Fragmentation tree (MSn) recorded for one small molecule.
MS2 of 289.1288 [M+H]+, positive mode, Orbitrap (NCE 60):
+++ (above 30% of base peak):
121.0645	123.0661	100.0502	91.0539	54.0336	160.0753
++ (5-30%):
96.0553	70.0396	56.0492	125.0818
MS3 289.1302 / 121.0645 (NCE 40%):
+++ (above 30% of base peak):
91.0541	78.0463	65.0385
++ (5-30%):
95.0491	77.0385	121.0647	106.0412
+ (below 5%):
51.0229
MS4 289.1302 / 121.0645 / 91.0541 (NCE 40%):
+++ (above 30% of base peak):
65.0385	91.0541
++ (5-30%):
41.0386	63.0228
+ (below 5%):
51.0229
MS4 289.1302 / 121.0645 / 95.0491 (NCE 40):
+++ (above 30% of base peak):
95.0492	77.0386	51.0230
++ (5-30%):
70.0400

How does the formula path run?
C14H17N4O3+, minus C6H8N4O2 gives C8H9O+, minus CH2O gives C7H7+
C14H17N4O3+, minus C6H8N4O2 gives C8H9O+, minus C2H2 gives C6H7O+
1. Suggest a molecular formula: C14H16N4O3
2. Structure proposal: N1(C(=O)C(O)c2cccc(OC)c2)CCn2cnnc2C1
